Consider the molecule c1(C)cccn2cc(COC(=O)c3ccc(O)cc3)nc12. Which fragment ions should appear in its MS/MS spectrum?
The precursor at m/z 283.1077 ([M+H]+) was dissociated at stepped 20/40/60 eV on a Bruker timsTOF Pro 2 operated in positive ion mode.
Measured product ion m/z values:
strong (>30%): 145.0769
medium (5-30%): 92.0503 119.0611
weak (<5%): 283.1081
